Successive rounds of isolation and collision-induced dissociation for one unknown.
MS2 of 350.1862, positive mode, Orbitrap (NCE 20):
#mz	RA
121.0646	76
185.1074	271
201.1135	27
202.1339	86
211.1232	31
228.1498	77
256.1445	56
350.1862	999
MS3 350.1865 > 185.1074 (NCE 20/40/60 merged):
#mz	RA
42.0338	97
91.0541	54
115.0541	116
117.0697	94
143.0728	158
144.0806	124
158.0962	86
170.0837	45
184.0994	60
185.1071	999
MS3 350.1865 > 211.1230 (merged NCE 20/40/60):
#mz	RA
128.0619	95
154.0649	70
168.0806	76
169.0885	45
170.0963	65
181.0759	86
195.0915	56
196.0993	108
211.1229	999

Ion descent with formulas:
C21H24N3O2+ -(C9H11NO2)-> C12H13N2+
{"adduct": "[M+H]+", "formula": "C21H23N3O2", "name": "N-{2-[4-(1-methyl-1H-pyrazol-4-yl)phenyl]ethyl}-2-phenoxypropanamide", "smiles": "CC(Oc1ccccc1)C(=O)NCCc1ccc(-c2cnn(C)c2)cc1"}
